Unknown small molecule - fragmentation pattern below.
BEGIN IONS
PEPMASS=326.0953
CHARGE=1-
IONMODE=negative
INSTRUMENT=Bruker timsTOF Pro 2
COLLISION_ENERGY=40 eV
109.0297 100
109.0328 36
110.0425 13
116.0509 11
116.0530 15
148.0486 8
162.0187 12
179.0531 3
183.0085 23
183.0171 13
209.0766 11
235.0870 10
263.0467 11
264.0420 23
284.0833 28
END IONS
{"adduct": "[M-H]-", "formula": "C17H14FN3O3", "rdbe": "12", "smiles": "c1(C)c(NC(=O)c2cc(O)cc(O)c2)cnn1-c1ccccc1F"}
